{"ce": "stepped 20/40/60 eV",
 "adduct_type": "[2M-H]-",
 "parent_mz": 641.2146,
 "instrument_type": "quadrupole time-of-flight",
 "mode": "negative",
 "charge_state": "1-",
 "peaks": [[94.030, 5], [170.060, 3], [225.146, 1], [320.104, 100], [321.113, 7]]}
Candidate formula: C18H15N3O3. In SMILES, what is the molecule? c1(Oc2ccccc2)cc(CNC(=O)c2cc[nH]c(=O)c2)ccn1.
